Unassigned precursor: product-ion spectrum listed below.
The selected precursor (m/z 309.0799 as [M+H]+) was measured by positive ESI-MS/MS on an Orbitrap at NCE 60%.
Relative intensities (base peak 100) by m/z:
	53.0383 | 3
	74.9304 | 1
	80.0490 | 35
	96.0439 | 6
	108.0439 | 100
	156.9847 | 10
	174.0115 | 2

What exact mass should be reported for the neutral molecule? 308.0728
Which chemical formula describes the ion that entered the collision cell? C15H15ClFN2O2+
Label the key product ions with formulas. 156.9847 C7H3ClFO+, 108.0439 C6H6NO+, 96.0439 C5H6NO+, 80.0490 C5H6N+
What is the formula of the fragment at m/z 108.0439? C6H6NO+
Which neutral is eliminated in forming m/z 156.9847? C8H12N2O
From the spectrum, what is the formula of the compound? C15H14ClFN2O2
What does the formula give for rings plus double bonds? 9
Anyone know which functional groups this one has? amide, benzene ring, pyridine, aryl fluoride, aryl chloride
Please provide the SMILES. CCOc1ncccc1CNC(=O)c1cc(F)ccc1Cl
Q: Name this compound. 2-CHLORO-N-[(2-ETHOXYPYRIDIN-3-YL)METHYL]-5-FLUOROBENZAMIDE
